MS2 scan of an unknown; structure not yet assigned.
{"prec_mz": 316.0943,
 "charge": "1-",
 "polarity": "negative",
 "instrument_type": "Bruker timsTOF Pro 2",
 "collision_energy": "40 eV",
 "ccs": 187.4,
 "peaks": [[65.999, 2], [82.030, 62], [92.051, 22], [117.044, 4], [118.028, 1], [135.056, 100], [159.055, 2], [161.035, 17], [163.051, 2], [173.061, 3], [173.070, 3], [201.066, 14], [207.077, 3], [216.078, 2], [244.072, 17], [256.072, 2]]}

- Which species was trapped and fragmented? [M-H]-
- What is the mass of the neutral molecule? 317.1012
- Give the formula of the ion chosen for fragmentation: C15H14N3O5-
- Label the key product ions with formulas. 244.072 C12H10N3O3-, 207.077 C10H11N2O3-, 201.066 C11H9N2O2-, 161.035 C8H5N2O2-, 135.056 C7H7N2O-, 117.044 C7H5N2-, 92.051 C6H6N-, 82.030 C4H4NO-
- Which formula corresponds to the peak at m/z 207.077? C10H11N2O3-
- Which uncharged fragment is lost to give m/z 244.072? C3H4O2
- Assigned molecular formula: C15H15N3O5
- Degrees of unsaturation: 10
- Moieties: carboxylic acid; amide; benzene ring
- Give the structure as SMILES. c1cc(C(=O)NCCC(=O)O)ccc1NC(=O)c1ncoc1C
